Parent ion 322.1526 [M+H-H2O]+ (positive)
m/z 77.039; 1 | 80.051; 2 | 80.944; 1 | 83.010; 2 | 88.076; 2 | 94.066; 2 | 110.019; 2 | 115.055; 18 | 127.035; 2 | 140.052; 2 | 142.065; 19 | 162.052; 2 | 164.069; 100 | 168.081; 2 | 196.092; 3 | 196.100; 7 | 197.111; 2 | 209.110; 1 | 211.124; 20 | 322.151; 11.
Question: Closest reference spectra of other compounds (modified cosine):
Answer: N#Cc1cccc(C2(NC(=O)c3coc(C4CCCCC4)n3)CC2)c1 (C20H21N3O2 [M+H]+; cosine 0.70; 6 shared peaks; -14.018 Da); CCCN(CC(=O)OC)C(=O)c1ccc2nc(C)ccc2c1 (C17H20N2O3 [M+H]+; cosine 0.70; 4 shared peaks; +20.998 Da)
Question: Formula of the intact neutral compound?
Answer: C17H20F3N3O
Question: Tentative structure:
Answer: C(Nc1nc2ccccc2cc1CO)C1CCN(CC(F)(F)F)C1
Question: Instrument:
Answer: Bruker timsTOF Pro 2
Question: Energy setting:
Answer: stepped 20/40/60 eV
Question: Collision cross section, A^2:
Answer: 166.2
